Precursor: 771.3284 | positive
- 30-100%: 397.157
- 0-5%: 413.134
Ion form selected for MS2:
[2M+Na]+
Which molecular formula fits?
C15H21F3N6O2
Instrument:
Bruker timsTOF Pro 2
Which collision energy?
stepped 20/40/60 eV
CCS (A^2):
244.0
